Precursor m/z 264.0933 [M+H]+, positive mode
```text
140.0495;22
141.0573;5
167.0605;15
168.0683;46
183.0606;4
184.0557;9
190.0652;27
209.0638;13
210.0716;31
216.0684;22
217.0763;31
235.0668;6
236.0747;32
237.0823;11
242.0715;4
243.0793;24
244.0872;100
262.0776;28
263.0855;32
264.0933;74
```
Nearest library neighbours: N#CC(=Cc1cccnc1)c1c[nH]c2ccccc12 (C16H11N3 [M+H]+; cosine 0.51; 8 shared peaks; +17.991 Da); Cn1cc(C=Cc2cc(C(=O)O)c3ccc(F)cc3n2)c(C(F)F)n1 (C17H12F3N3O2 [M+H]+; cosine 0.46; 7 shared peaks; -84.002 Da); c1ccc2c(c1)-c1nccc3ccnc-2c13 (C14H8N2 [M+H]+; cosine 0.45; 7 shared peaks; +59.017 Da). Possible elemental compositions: C16H10FN3 (+0.6 ppm), C9H18N3O2PS (+1.1 ppm), C6H8F3N9 (+2.1 ppm), C13H11F2N3O (-3.8 ppm), C5H13ClF3N7 (-4.9 ppm); 8 CHNOPSFCl formulas within 5 ppm. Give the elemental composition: C16H10FN3. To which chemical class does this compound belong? Organoheterocyclic compounds > Indoles and derivatives > Pyridoindoles. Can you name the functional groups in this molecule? benzene ring; pyridine; indole; aryl fluoride. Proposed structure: Fc1ccc(-c2ccc3c(c2)[nH]c2ccncc23)cn1. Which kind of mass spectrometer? Orbitrap ID-X. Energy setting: NCE 75.
